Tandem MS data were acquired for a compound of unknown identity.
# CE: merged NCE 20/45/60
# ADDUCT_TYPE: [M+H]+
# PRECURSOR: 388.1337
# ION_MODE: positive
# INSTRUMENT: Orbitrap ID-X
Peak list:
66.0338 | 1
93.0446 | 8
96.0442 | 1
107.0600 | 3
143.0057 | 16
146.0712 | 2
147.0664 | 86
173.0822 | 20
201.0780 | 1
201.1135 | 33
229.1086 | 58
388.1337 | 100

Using [M+H]+, the arithmetic 388.1337 - 1.0073 gives 387.1264 Da for M.
Elemental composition C19H19ClFN5O (+0.5 ppm, RDBE 12), picked from 62 formulas within 5 ppm.
Main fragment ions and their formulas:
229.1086 C12H13N4O+, loss of C7H7ClFN
201.1135 C11H13N4+, loss of C8H7ClFNO
173.0822 C9H9N4+, loss of C10H11ClFNO
147.0664 C7H7N4+, loss of C12H13ClFNO
143.0057 C7H5ClF+, loss of C12H15N5O
Suggested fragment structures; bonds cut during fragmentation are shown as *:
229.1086 *C(=O)C1CCN(c2nnc3ccccn23)CC1
201.1135 *C1CCN(c2nnc3ccccn23)CC1
143.0057 *Cc1ccc(F)c(Cl)c1
Output: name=N-[(3-CHLORO-4-FLUOROPHENYL)METHYL]-1-{[1,2,4]TRIAZOLO[4,3-A]PYRIDIN-3-YL}PIPERIDINE-4-CARBOXAMIDE; formula=C19H19ClFN5O; smiles=O=C(NCc1ccc(F)c(Cl)c1)C1CCN(c2nnc3ccccn23)CC1
